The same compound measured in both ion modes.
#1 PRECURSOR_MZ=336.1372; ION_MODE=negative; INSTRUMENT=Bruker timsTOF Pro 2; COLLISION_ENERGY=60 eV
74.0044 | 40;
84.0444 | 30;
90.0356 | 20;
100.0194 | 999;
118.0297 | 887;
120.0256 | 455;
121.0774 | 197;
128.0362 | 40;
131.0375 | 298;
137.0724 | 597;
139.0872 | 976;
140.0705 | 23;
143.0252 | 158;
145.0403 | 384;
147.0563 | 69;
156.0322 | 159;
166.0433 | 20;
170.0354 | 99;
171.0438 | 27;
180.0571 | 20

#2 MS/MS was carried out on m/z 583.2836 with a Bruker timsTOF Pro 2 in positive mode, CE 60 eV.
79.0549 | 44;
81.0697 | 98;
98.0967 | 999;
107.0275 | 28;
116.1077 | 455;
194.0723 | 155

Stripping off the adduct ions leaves 291.1390 from 336.1372 as [M+HCOO]-; 291.1382 from 583.2836 as [2M+H]+.
Formula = C15H18FN3O2
Fragments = from the [2M+H]+ precursor, 194.0723 C9H9FN3O+; 116.1077 C6H14NO+; 98.0967 C6H12N+; 81.0697 C6H9+
Smiles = N#Cc1ccc(F)c(CNC(=O)NC2CCCCC2O)c1
